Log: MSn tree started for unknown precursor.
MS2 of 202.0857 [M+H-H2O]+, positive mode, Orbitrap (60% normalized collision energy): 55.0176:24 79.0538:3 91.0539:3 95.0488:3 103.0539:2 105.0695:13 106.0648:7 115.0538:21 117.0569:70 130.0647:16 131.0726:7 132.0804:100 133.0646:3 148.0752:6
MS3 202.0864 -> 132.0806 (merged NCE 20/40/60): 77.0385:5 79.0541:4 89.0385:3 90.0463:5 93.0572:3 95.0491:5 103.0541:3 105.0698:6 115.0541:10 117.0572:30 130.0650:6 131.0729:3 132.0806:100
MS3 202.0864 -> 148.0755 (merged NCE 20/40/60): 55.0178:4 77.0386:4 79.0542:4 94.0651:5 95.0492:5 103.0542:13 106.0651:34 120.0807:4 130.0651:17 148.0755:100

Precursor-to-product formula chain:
C12H12NO2+ -(C3H2O2)-> C9H10N+
C12H12NO2+ -(C3H2O)-> C9H10NO+
1. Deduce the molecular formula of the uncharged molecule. C12H13NO3
2. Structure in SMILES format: O=C(O)CCN1C(=O)CCc2ccccc21
